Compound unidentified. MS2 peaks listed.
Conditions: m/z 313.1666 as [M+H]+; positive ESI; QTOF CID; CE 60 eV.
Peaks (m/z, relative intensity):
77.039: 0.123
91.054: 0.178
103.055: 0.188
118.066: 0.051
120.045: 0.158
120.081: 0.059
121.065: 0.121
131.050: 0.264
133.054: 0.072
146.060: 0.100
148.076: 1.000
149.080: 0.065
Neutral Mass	312.1586
Precursor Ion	C17H21N4O2+
Fragments	148.076 C9H10NO+, 131.050 C9H7O+, 103.055 C8H7+
Diagnostic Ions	91.054 = benzyl/tropylium; 77.039 = phenyl
Formula	C17H20N4O2
Rdbe	10
Groups	amide; secondary amine; benzene ring; pyrazole
Smiles	C1COc2ccccc2C(C(=O)Nc2cnn(C3CCC3)c2)N1
